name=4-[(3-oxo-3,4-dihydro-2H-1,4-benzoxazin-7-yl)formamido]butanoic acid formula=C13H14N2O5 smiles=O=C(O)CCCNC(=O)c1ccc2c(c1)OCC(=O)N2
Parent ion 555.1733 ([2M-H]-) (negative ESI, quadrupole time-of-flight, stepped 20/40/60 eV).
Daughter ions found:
ProductMz	rel. int.
106.0288	0.032
148.0402	0.144
191.0461	0.068
233.0928	0.051
259.0725	0.039
277.0838	1.000
Collision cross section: 215.5
